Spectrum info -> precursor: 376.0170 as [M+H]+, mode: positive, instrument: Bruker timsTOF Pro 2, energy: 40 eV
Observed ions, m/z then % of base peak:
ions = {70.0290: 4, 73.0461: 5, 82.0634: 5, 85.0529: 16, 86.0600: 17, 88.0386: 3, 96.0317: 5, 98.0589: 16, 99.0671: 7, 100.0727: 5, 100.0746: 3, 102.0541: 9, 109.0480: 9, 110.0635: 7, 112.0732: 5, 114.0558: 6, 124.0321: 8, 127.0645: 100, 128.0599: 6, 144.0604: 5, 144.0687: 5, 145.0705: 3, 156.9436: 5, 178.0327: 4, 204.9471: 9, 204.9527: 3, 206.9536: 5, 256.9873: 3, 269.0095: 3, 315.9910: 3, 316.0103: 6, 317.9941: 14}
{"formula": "C14H15BrFNO5", "groups": "carboxylic acid, amide, benzene ring, morpholine, aryl fluoride, aryl bromide", "smiles": "O=C(O)CC1CN(C(=O)COc2ccc(Br)cc2F)CCO1", "name": "2-{4-[2-(4-bromo-2-fluorophenoxy)acetyl]morpholin-2-yl}acetic acid"}
